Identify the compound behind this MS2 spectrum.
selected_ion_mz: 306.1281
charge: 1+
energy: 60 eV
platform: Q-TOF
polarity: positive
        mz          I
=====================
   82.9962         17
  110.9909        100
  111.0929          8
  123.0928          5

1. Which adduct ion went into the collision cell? [M+H]+
2. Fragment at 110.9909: C5H3OS+
3. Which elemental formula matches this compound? C15H19N3O2S
4. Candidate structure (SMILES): Cc1nn(C)c(C)c1C1OCCC1NC(=O)c1ccsc1
5. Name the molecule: N-[(2R,3S)-2-(1,3,5-trimethyl-1H-pyrazol-4-yl)oxolan-3-yl]thiophene-3-carboxamide
